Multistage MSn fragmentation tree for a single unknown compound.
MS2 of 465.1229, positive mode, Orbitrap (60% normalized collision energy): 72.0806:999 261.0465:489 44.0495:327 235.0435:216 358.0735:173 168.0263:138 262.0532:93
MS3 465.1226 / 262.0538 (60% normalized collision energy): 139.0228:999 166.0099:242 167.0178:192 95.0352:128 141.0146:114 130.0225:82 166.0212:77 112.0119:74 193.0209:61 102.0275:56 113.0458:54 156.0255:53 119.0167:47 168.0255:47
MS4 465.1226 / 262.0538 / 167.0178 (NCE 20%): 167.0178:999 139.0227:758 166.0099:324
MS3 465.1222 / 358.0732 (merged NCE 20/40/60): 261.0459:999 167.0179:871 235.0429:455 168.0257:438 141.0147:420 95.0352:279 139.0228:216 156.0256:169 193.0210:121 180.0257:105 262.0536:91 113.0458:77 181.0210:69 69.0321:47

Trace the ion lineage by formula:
C18H19ClF5N6O+, minus C7H13ClF3N gives C11H6F2N5O+
ADDUCT: [M+H]+
FORMULA: C18H18ClF5N6O
SMILES: CNCCCOc1cc(F)c(-c2c(Cl)nc3ncnn3c2NC(C)C(F)(F)F)c(F)c1
NAME: Cevipabulin
